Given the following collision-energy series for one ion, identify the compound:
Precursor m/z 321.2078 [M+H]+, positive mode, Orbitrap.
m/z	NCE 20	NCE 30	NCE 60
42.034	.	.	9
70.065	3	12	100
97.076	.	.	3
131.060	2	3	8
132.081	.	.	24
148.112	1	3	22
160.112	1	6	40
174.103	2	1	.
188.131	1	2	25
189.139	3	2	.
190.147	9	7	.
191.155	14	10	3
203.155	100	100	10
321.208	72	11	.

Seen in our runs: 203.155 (C13H19N2+) tops the low-energy scan, 70.065 (C4H8N+) tops the high-energy scan.
Fragments: 203.155 C13H19N2+, 191.155 C12H19N2+, 188.131 C12H16N2+, 160.112 C11H14N+, 148.112 C10H14N+, 132.081 C9H10N+, 70.065 C4H8N+
Formula: C20H24N4
Smiles: Cc1ccc(N2CCN(Cc3nc4ccccc4[nH]3)CC2)cc1C
